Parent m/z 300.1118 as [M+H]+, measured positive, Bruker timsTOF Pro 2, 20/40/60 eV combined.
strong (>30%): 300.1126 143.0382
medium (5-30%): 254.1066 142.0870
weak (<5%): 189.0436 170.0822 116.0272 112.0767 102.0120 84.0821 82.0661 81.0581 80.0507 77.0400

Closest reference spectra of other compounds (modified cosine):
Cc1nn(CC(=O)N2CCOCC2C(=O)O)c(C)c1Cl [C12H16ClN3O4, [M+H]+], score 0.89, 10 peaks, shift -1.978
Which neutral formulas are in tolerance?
C11H23ClNO4P (-2.7 ppm), C13H18ClN3O3 (+2.9 ppm), C11H15ClFN7 (-5.4 ppm), C10H22ClN3O3S (-8.4 ppm), C7H16F2N7O2P (-8.7 ppm); 33 CHNOPSFCl formulas within 10 ppm
Which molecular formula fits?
C13H18ClN3O3
From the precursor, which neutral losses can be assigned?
CH2O2 (formic acid (or H2O + CO)) to 254.1066
What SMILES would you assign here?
Cc1nn(CC(=O)N2CCC(C)(C(=O)O)C2)c(C)c1Cl
